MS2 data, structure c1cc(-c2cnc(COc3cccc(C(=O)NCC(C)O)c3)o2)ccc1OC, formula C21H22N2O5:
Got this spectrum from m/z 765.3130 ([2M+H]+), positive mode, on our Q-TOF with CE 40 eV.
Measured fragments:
<pre>
188.0711, 48%
308.0929, 38%
326.1032, 25%
365.1510, 19%
383.1614, 100%
</pre>
